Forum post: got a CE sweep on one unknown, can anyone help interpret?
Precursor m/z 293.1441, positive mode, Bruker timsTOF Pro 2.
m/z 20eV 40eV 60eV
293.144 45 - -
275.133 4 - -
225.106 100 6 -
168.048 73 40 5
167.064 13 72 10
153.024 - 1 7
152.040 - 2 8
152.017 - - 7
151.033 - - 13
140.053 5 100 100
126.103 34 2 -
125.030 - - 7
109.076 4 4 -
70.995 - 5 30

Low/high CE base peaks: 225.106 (C11H17N2OS+) / 140.053 (C7H10NS+).
Adduct	[M+H]+
Fragments	225.106 C11H17N2OS+, 168.048 C8H10NOS+, 167.064 C8H11N2S+, 151.033 C7H7N2S+, 140.053 C7H10NS+, 126.103 C6H12N3+
Formula	C14H20N4OS
Smiles	CC(Cn1cccn1)NC(=O)Cc1csc(C(C)C)n1
Name	2-[2-(propan-2-yl)-1,3-thiazol-4-yl]-N-[1-(1H-pyrazol-1-yl)propan-2-yl]acetamide
